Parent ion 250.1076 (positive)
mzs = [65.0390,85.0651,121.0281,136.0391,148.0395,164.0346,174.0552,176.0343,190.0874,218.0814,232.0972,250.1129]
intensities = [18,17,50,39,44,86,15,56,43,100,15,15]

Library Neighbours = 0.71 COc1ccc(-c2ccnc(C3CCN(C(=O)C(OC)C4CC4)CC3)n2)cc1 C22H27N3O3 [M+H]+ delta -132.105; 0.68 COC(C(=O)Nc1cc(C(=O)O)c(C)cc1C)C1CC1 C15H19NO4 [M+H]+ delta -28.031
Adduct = [M+H]+
Candidate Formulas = C13H15NO4 (+0.9 ppm), C10H16FNO5 (-3.7 ppm), C8H16ClN5O2 (+4.3 ppm), C14H11N5 (-4.5 ppm); 10 CHNOPSFCl formulas within 10 ppm
Formula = C13H15NO4
Fragments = 218.0814 C12H12NO3+, 176.0343 C9H6NO3+, 164.0346 C8H6NO3+
Smiles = COC(C(=O)Nc1cccc(C(=O)O)c1)C1CC1
Instrument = Bruker timsTOF Pro 2
Collision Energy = 20/40/60 eV combined
Ccs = 158.2
